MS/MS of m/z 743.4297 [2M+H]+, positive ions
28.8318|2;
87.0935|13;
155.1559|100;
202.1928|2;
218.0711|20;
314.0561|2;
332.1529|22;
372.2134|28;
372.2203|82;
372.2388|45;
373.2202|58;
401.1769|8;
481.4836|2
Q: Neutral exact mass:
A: 371.2121
Q: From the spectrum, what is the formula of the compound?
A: C20H26FN5O
Q: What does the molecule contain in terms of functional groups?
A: tertiary amine; urea; benzene ring; piperazine; pyrazole; aryl fluoride
Q: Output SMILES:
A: C(c1ccccc1F)n1nccc1NC(=O)N1CCN(C2CCCC2)CC1
Q: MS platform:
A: Bruker timsTOF Pro 2
Q: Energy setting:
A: 20/40/60 eV combined
Q: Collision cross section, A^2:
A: 273.3
